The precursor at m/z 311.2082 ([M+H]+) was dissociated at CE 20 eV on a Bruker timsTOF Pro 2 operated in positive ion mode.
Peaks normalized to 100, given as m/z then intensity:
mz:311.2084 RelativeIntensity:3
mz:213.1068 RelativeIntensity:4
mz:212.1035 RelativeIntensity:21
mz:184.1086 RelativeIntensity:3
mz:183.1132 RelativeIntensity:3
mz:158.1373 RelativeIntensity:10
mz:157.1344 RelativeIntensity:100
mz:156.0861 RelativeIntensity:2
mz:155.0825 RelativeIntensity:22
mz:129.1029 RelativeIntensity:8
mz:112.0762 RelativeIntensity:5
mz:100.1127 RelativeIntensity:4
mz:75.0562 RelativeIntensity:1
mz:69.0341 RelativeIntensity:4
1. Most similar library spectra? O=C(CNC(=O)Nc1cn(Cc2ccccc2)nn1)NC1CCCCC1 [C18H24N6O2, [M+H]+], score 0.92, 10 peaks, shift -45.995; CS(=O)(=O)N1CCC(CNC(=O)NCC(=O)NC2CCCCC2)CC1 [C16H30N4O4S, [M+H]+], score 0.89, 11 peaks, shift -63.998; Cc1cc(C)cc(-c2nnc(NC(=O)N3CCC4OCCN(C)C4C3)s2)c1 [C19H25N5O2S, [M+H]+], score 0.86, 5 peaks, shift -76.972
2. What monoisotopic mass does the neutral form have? 310.2005
3. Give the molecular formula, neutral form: C15H26N4O3
4. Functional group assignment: amide; urea
5. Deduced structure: O=C(CNC(=O)NCCNC(=O)C1CC1)NC1CCCCC1
